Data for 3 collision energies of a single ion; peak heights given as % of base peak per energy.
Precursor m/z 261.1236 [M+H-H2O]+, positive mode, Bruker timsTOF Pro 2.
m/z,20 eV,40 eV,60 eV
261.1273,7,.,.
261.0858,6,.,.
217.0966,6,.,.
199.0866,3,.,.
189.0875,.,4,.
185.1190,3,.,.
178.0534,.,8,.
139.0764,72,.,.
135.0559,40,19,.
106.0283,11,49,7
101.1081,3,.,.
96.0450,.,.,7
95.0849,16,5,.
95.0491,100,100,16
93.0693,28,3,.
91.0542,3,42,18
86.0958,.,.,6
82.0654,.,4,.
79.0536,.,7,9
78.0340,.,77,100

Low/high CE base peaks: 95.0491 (C6H7O+) / 78.0340 (C5H4N+).
Write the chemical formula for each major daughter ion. 139.0764 C8H11O2+, 135.0559 C7H7N2O+, 106.0283 C6H4NO+, 95.0849 C7H11+, 95.0491 C6H7O+, 93.0693 C7H9+, 91.0542 C7H7+, 78.0340 C5H4N+. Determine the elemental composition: C14H18N2O4. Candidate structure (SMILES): O=C(NCC(C(=O)O)C1CCOCC1)c1ccccn1.
